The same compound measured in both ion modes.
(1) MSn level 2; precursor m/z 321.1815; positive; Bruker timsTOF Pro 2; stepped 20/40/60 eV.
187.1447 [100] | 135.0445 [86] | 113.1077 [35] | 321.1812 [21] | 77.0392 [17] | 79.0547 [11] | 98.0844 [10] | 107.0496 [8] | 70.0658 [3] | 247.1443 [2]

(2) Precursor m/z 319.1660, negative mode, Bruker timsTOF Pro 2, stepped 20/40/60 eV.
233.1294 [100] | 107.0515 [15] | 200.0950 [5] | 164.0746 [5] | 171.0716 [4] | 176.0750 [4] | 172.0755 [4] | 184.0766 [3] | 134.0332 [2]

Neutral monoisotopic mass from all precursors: 320.1742 from 321.1815 as [M+H]+; 320.1733 from 319.1660 as [M-H]-.
{"formula": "C17H24N2O4", "fragments": "from the [M-H]- precursor, 176.0750 C10H10NO2-; 171.0716 C11H9NO-; 164.0746 C9H10NO2-; 107.0515 C7H7O-", "smiles": "COC(=O)CCN1CCN(C(=O)c2cccc(C)c2O)C(C)C1", "name": "methyl 3-[4-(2-hydroxy-3-methylbenzoyl)-3-methylpiperazin-1-yl]propanoate"}
